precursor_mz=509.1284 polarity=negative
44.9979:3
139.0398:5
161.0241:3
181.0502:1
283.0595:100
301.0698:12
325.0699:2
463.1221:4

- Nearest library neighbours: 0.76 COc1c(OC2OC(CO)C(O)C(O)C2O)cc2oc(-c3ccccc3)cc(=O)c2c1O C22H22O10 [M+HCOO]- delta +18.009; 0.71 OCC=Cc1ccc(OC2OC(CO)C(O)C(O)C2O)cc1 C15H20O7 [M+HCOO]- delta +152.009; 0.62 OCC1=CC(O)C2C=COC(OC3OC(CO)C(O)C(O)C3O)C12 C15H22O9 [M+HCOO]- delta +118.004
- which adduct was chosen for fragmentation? [M+HCOO]-
- Neutral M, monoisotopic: 464.1319
- Which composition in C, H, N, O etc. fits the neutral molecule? C22H24O11
- Does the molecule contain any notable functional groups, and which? phenol, alcohol, methoxy, glycoside, benzene ring
- Proposed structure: COc1cc(O)c2c(=O)cc(C3(O)C=CC(OC4OC(CO)C(O)C(O)C4O)C=C3)oc2c1
- Instrument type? Orbitrap ID-X
- CE: NCE 15%
